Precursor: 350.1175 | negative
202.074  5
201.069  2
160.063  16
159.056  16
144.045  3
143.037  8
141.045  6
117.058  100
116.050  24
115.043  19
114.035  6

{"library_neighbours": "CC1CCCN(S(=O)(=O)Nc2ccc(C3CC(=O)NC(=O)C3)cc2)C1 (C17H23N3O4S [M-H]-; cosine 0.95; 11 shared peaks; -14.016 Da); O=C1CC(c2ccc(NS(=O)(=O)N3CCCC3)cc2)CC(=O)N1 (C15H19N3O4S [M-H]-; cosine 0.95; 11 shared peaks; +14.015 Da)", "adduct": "[M-H]-", "neutral_mass": "351.1253", "formula": "C16H21N3O4S", "smiles": "C1(c2ccc(NS(=O)(=O)N3CCC(C)C3)cc2)CC(=O)NC(=O)C1", "instrument": "Bruker timsTOF Pro 2", "collision_energy": "60 eV", "ccs": "187.3"}
